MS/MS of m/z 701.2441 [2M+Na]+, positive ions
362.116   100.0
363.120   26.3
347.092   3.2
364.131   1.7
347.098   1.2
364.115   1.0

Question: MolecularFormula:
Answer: C20H18FNO3
Question: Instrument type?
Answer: Bruker timsTOF Pro 2
Question: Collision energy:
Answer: 60 eV
Question: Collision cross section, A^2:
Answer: 256.0
